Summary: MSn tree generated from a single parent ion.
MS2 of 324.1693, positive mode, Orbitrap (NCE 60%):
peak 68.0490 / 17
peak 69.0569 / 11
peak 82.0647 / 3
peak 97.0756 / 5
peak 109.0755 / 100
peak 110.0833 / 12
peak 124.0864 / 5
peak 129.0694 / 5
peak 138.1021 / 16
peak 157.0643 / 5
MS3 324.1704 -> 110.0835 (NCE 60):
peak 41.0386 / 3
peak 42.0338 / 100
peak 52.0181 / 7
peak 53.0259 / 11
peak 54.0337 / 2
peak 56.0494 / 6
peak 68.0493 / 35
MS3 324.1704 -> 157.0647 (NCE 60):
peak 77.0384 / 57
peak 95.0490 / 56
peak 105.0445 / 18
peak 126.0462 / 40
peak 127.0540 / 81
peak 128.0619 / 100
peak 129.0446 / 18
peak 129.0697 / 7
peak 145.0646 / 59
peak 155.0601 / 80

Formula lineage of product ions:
C19H22N3O2+ -(C13H12NO2)-> C6H10N2+
C19H22N3O2+ -(C8H13N3O)-> C11H9O+
Adduct: [M+H]+
Formula: C19H21N3O2
Smiles: c1ccc2cc(OCC(=O)N(C)Cc3cn(C)nc3C)ccc2c1
